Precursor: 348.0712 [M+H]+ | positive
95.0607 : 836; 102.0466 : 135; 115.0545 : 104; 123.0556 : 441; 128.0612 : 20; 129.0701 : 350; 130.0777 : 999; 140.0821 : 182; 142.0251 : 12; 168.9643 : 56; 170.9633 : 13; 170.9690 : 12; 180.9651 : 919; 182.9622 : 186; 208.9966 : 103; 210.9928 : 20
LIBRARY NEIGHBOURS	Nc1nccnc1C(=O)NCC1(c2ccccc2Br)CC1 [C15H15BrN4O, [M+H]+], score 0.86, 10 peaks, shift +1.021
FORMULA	C16H18BrN3O
FRAGMENTS	180.9651 C8H6Br+, 130.0777 C10H10+, 95.0607 C5H7N2+
GROUPS	amide, benzene ring, pyrazole, aryl bromide
SMILES	Cc1cc(CC(=O)NC2(c3ccc(Br)cc3)CCC2)n[nH]1
INSTRUMENT	Bruker timsTOF Pro 2
COLLISION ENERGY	40 eV
CCS	238.9
